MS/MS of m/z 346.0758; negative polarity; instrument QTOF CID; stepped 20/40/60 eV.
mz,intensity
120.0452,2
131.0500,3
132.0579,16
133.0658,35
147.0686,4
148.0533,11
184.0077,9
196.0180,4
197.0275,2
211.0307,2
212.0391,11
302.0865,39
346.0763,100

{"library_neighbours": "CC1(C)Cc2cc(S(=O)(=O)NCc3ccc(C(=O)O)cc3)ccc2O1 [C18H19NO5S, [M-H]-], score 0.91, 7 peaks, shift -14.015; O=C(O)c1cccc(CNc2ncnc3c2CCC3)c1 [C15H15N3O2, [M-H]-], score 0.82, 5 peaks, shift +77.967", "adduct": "[M-H]-", "candidate_formulas": "C17H17NO5S (+1.0 ppm), C10H14FN7O4S (+5.4 ppm), C13H10F5N5O (+7.3 ppm), C12H15F2N5O3S (-9.5 ppm); 85 CHNOPSFCl formulas within 10 ppm", "formula": "C17H17NO5S", "smiles": "c1(CNS(=O)(=O)c2ccc3c(c2)CCCO3)cccc(C(=O)O)c1", "name": "3-[(3,4-dihydro-2H-1-benzopyran-6-sulfonamido)methyl]benzoic acid"}
